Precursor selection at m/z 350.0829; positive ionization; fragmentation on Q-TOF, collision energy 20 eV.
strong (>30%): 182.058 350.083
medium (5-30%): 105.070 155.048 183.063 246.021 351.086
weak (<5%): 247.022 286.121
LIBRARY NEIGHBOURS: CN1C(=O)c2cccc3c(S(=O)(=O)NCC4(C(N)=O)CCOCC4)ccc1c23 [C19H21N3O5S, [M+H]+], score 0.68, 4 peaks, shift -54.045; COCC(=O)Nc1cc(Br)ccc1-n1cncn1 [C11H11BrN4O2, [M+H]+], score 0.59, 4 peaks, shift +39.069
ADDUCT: [M+Na]+
FORMULA: C18H17NO3S
FRAGMENTS: 246.021 C10H9NNaO3S+, 182.058 C10H9NNaO+, 105.070 C8H9+
SMILES: CC(c1ccccc1)S(=O)(=O)Cc1cc(-c2ccccc2)on1
